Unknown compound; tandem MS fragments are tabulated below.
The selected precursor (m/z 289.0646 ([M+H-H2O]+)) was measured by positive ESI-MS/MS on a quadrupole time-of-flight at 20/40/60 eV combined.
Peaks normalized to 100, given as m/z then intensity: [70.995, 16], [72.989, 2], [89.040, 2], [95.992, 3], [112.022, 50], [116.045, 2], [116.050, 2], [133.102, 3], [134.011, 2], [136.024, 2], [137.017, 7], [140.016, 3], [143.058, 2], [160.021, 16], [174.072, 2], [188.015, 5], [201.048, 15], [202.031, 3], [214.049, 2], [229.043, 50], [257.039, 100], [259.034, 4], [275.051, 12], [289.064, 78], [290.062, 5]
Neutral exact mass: 306.0674
Annotated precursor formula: C14H13N2O3S+
Fragment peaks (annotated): 257.039 C13H9N2O2S+; 229.043 C12H9N2OS+; 112.022 C5H6NS+
What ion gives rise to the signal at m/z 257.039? C13H9N2O2S+
Losses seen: CH4O (methanol) to 257.039
Identify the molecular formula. C14H14N2O4S
Degree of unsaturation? 9
What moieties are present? ester; amide; phenol; methoxy; benzene ring; thiazole
Structure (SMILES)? c1(O)c(NC(=O)Cc2csc(C)n2)cccc1C(=O)OC
Compound: methyl 2-hydroxy-3-[2-(2-methyl-1,3-thiazol-4-yl)acetamido]benzoate
